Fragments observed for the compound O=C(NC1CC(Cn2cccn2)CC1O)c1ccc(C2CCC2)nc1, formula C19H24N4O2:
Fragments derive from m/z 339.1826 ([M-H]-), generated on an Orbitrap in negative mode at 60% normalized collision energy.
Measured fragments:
{"peak_list": [[41.9981,37],[67.0296,100],[83.0498,5],[94.0293,3],[104.0501,7],[132.0814,7]]}
